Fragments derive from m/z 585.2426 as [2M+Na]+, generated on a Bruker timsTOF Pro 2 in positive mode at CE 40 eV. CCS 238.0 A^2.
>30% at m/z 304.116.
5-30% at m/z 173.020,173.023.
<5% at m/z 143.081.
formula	C14H19NO5
fragments	304.116 C14H19NNaO5+, 173.023 C10H5O3+
rdbe	6
smiles	COc1cccc(C(=O)NCC2(O)CCOC2C)c1O
